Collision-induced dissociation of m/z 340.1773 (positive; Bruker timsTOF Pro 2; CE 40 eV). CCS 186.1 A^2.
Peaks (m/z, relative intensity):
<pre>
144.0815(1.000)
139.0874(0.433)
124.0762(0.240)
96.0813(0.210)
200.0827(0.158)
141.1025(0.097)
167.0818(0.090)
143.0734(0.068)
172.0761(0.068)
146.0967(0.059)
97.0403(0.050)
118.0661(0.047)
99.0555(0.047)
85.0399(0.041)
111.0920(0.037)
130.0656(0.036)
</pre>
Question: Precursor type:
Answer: [M+H]+
Question: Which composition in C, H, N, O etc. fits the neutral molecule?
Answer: C18H21N5O2
Question: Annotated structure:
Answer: Cc1c(CC(=O)N2CCCC3C(=O)NCC32)nnn1-c1ccccc1
